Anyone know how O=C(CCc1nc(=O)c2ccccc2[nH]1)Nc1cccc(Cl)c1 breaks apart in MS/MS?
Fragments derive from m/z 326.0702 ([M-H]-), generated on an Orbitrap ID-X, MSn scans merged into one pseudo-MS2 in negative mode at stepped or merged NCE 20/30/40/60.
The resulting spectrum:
41.9984:20 52.0192:7 126.0113:14 145.0408:4 169.0408:3 171.0561:100 199.0510:66 326.0699:17
